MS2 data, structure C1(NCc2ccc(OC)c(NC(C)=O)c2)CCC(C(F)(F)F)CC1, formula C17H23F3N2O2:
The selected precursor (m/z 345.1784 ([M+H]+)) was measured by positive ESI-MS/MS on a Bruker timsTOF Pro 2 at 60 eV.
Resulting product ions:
77.0389 14
91.0547 7
93.0577 17
94.0418 14
105.0339 14
108.0809 5
109.0648 4
121.0527 100
134.0604 3
136.0763 32
137.0597 4
146.0606 35
178.0870 12
